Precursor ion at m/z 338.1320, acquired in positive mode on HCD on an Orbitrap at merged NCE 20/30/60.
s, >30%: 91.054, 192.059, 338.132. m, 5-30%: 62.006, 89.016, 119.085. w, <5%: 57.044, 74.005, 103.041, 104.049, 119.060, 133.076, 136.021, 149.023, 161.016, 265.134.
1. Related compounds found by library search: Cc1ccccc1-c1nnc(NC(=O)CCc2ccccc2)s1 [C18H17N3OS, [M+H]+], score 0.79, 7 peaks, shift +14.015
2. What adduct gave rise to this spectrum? [M+H]+
3. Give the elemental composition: C19H19N3OS
4. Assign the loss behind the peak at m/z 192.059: C10H10O
5. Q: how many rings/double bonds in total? 12
6. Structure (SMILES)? CCC(C(=O)N(C)c1nnc(-c2ccccc2)s1)c1ccccc1
